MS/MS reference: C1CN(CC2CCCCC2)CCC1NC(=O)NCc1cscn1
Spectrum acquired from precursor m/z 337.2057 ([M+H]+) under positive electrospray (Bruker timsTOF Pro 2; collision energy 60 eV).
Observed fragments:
69.070 <27>(C5H9+) 70.065 <38>(C4H8N+) 70.995 <167> 82.066 <28>(C5H8N+) 84.081 <158>(C5H10N+)
97.102 <49>(C7H13+) 98.007 <999>(C4H4NS+) 98.097 <206>(C6H12N+) 115.033 <31>(C4H7N2S+) 127.087 <67>(C6H11N2O+)
180.176 <37>(C12H22N+) 223.180 <39>(C13H23N2O+)
CCS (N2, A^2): 184.2
